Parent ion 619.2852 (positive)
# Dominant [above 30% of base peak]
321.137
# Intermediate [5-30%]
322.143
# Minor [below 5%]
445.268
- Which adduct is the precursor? [2M+Na]+
- MONOISOTOPIC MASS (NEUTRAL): 298.1481
- Which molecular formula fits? C18H19FN2O
- Calculate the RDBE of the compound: 10
- Instrument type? Bruker timsTOF Pro 2
- Which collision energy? 40 eV
- CCS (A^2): 241.4
